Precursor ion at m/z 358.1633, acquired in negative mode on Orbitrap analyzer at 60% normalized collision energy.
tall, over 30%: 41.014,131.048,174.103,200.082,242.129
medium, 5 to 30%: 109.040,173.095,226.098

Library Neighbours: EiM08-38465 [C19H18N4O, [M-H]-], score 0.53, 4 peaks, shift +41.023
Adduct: [M+HCOO]-
Formula: C15H19N7O
Fragments: 242.129 C14H16N3O-, 226.098 C13H12N3O-, 200.082 C11H10N3O-
Groups: amide; benzene ring; imidazole
Smiles: CC(C)c1nc2ccc(NC(=O)CCCn3cnnn3)cc2[nH]1
